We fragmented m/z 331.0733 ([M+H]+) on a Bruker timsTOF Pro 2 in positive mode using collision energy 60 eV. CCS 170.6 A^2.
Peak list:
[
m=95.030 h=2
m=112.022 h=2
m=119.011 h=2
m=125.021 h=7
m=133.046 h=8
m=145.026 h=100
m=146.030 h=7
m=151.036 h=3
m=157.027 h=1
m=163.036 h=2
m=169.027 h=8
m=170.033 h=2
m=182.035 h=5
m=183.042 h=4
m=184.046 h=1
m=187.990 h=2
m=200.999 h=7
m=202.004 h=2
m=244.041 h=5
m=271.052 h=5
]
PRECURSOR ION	C14H14F3N2O2S+
FRAGMENTS	271.052 C12H10F3N2S+, 244.041 C11H9F3NS+, 145.026 C7H4F3+
FORMULA	C14H13F3N2O2S
GROUPS	amide, methoxy, benzene ring, thiazole, aryl fluoride
SMILES	COCC(=O)Nc1nc(C)c(Cc2ccc(F)c(F)c2F)s1
